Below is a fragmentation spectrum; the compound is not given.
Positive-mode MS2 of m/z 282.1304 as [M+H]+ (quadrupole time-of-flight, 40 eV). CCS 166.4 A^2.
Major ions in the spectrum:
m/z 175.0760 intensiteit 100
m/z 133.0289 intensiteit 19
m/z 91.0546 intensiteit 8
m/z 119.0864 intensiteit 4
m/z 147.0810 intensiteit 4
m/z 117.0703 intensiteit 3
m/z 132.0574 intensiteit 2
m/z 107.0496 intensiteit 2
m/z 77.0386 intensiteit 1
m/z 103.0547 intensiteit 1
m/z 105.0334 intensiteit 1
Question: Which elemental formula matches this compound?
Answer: C15H17F2NO2
Question: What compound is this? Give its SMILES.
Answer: CC1(C)Cc2cc(C(=O)NC3CC3C(F)F)ccc2O1
